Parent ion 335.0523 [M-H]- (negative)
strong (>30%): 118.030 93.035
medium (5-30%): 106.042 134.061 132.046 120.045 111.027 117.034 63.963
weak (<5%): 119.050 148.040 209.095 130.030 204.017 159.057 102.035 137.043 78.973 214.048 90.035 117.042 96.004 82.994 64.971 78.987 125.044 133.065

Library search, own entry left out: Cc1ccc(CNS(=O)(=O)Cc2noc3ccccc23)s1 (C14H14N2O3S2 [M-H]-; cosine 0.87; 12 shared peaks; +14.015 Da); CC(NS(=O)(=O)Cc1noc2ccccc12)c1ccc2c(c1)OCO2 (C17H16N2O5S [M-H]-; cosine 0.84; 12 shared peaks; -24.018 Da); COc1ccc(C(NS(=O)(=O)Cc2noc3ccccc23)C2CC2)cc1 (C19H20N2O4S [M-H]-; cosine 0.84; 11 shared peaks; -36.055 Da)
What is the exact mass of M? 336.0602
What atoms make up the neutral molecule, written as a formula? C15H16N2O3S2
Report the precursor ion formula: C15H15N2O3S2-
Top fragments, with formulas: 134.061 C8H8NO-, 132.046 C8H6NO-, 118.030 C7H4NO-
What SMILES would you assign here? CCc1ccsc1CNS(=O)(=O)Cc1noc2ccccc12
What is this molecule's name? 1-(1,2-benzoxazol-3-yl)-N-[(3-ethylthiophen-2-yl)methyl]methanesulfonamide
MS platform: Bruker timsTOF Pro 2
Which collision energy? 40 eV
CCS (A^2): 174.9
